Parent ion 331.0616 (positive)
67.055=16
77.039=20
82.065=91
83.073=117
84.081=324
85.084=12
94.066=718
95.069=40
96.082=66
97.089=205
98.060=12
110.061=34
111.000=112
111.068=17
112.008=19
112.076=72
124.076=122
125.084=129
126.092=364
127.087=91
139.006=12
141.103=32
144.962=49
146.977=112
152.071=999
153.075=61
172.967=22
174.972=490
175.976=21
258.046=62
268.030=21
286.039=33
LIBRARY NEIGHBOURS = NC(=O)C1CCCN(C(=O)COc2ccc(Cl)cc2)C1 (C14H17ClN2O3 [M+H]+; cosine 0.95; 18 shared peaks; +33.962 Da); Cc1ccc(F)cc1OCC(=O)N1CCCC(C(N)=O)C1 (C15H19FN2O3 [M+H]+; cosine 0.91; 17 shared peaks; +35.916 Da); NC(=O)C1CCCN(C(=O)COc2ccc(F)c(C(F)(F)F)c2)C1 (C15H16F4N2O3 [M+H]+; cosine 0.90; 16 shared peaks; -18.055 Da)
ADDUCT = [M+H]+
FORMULA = C14H16Cl2N2O3
SMILES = O=C(N)C1CCCN(C(=O)COc2ccc(Cl)cc2Cl)C1
INSTRUMENT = Bruker timsTOF Pro 2
COLLISION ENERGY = 40 eV
CCS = 171.8
